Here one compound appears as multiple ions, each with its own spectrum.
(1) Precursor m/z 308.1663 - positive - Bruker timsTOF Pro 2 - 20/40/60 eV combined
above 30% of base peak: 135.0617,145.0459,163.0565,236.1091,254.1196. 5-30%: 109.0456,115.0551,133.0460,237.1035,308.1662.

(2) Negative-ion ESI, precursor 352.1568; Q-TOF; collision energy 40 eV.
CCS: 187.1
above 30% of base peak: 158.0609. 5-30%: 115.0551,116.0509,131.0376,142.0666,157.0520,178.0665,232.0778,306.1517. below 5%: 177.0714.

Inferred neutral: 307.1590 from 308.1663 as [M+H]+, 307.1586 from 352.1568 as [M+HCOO]-
FORMULA: C17H22FNO3
FRAGMENTS: from the [M+H]+ precursor, 254.1196 C13H17FNO3+; 236.1091 C13H15FNO2+; 163.0565 C10H8FO+; 145.0459 C10H6F+; 135.0617 C9H8F+
SMILES: O=C(NCC(O)COCC1CC1)C1CC1c1ccccc1F
